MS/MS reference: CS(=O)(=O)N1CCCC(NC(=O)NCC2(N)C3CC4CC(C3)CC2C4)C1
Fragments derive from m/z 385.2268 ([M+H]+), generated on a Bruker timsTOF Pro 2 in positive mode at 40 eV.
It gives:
Large (above 30% of base peak): [164.144 [C11H18N+]]
Medium (5-30%): [162.059 [C6H12NO2S+]; 179.086; 368.202 [C18H30N3O3S+]]
Small (below 5%): [181.171 [C11H21N2+]; 205.065]
CCS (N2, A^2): 184.3
